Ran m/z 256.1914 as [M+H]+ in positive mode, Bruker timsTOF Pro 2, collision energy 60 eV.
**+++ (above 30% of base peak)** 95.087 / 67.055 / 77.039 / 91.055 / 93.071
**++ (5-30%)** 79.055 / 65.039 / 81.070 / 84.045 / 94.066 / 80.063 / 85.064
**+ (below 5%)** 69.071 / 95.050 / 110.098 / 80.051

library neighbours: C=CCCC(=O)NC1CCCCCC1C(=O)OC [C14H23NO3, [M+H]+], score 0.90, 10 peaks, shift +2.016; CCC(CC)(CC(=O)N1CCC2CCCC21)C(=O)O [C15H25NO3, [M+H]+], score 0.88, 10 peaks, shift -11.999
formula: C14H25NO3
smiles: COC1(CC(=O)NCC2(CO)CCCC2)CCC1
